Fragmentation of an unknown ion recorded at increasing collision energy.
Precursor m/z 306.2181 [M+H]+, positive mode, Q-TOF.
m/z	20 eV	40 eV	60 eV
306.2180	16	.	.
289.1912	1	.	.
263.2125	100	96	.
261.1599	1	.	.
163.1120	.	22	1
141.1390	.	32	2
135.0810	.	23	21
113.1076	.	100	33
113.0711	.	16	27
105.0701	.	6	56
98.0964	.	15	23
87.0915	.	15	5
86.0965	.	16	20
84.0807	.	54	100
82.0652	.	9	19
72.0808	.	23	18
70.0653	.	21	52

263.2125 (C16H27N2O+) rules the low-energy spectrum, and 84.0807 (C5H10N+) rules the high-energy one.
Empirical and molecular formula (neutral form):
C17H27N3O2
Best-matching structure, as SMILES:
Cc1cccc(C)c1OCCCN1CCCN(C(N)=O)CC1
